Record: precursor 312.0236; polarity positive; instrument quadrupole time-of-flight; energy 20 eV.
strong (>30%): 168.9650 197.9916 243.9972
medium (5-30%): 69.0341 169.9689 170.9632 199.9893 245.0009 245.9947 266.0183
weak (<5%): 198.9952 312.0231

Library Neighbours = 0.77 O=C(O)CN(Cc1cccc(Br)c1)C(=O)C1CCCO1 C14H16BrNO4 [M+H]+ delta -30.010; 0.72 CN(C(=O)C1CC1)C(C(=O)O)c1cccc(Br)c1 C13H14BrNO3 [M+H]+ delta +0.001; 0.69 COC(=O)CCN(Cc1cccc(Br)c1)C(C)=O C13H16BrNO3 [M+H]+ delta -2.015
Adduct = [M+H]+
Neutral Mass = 311.0157
Formula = C13H14BrNO3
Fragments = 266.0183 C12H13BrNO+, 243.9972 C9H11BrNO2+, 197.9916 C8H9BrN+, 168.9650 C7H6Br+, 69.0341 C4H5O+
Groups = carboxylic acid; amide; benzene ring; aryl bromide
Name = 2-{N-[(3-bromophenyl)methyl]-1-cyclopropylformamido}acetic acid
Smiles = C(=O)(C1CC1)N(CC(=O)O)Cc1cccc(Br)c1
